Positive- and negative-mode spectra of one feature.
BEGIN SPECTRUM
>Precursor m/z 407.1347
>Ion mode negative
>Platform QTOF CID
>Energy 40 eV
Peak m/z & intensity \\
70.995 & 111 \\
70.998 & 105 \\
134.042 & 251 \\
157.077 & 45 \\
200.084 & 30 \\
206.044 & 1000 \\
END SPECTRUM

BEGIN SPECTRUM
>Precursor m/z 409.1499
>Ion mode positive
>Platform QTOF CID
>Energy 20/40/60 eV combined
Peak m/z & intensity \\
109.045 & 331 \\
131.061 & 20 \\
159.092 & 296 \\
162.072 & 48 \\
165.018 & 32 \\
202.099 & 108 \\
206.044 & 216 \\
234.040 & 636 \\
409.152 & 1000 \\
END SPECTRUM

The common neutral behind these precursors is 408.1420 from 407.1347 as [M-H]-, 408.1426 from 409.1499 as [M+H]+.
1. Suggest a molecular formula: C22H21FN4OS
2. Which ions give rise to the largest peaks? from the [M+H]+ precursor, 234.040 C12H9FNOS+, 206.044 C11H9FNS+, 202.099 C11H12N3O+, 109.045 C7H6F+
3. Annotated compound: N-[3-(1H-1,3-benzodiazol-2-yl)propyl]-2-[(4-fluorophenyl)methyl]-4-methyl-1,3-thiazole-5-carboxamide
4. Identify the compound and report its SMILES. Cc1nc(Cc2ccc(F)cc2)sc1C(=O)NCCCc1nc2ccccc2[nH]1
